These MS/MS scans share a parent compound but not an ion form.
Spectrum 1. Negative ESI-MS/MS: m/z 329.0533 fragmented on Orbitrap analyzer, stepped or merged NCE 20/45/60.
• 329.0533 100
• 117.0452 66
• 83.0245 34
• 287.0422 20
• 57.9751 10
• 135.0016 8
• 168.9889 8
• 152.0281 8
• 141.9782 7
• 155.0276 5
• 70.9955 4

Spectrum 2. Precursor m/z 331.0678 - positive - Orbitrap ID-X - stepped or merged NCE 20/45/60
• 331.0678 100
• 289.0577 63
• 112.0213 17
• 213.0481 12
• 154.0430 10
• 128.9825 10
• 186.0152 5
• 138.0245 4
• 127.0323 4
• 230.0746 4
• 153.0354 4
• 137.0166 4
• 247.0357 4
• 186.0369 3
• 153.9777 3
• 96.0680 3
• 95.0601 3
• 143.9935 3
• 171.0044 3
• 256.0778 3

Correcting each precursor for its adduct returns 330.0606 from 329.0533 as [M-H]-; 330.0605 from 331.0678 as [M+H]+.
Q: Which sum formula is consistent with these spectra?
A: C15H14N4OS2
Q: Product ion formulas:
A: from the [M-H]- precursor, 287.0422 C13H11N4S2-, 155.0276 C6H7N2OS-, 135.0016 C6H3N2S-
Q: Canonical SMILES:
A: CC(=O)Nc1nc(C)c(-c2csc(Nc3ccccc3)n2)s1
